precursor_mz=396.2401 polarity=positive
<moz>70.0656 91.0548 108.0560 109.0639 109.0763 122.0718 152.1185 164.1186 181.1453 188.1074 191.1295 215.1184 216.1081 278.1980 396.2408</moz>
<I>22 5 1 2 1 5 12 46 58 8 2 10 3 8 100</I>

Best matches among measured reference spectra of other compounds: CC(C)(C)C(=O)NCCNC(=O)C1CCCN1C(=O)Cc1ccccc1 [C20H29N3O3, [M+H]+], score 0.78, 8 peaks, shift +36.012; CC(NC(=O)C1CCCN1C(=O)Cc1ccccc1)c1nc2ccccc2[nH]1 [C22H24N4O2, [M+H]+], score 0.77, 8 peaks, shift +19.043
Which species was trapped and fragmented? [M+H]+
Formula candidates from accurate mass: C19H38FNO2S2 (+0.1 ppm), C22H29N5O2 (+1.8 ppm), C18H34FNO7 (+2.3 ppm), C21H33NO6 (+5.2 ppm); 36 CHNOPSFCl formulas within 10 ppm
Based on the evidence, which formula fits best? C22H29N5O2
Substructure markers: 91.0548 = benzyl/tropylium, 70.0656 = pyrrolinium (proline/pyrrolidine immonium)
Please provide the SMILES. n1nc2n(c1CCNC(=O)C1CCCN1C(=O)Cc1ccccc1)CCCCC2
Title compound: 1-(2-phenylacetyl)-N-(2-{5H,6H,7H,8H,9H-[1,2,4]triazolo[4,3-a]azepin-3-yl}ethyl)pyrrolidine-2-carboxamide
Which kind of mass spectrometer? Bruker timsTOF Pro 2
Energy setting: 20/40/60 eV combined
Collision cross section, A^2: 191.7
